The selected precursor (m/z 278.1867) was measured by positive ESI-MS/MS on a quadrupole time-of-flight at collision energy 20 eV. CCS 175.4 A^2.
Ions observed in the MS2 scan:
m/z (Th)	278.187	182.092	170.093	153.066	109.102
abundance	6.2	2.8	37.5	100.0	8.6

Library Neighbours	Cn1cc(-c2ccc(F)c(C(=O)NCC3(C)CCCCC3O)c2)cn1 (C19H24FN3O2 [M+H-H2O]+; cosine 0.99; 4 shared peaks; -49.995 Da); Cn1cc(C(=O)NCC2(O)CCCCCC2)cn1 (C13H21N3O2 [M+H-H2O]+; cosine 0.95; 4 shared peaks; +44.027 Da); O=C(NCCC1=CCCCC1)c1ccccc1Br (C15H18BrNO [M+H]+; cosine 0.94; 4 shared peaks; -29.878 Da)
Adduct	[M+H-H2O]+
Candidate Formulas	C15H25N3O3 (+1.3 ppm), C12H26FN3O4 (-2.5 ppm), C13H30NO4P (-4.3 ppm), C14H30ClNO3 (-4.9 ppm), C15H25F4N (-7.9 ppm); 13 CHNOPSFCl formulas within 10 ppm
Formula	C15H25N3O3
Fragments	170.093 C7H12N3O2+; 153.066 C7H9N2O2+; 109.102 C8H13+
Smiles	COCCn1ccc(C(=O)NCC2(O)CCCCCC2)n1
